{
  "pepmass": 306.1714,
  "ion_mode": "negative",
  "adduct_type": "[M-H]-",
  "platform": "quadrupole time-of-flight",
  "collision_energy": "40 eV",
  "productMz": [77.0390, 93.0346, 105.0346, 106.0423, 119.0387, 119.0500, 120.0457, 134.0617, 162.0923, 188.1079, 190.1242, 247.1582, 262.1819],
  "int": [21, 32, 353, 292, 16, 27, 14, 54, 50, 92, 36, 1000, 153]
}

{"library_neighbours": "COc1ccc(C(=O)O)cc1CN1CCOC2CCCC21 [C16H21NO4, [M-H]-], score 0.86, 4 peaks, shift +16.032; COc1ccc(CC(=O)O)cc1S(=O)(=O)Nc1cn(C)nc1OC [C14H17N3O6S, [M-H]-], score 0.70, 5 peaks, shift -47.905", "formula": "C17H25NO4", "neutral_losses": "CO2 (carbon dioxide) to 262.1819", "smiles": "COc1ccc(C(=O)O)cc1CN1CCCOC(C(C)C)C1", "name": "4-methoxy-3-{[2-(propan-2-yl)-1,4-oxazepan-4-yl]methyl}benzoic acid"}
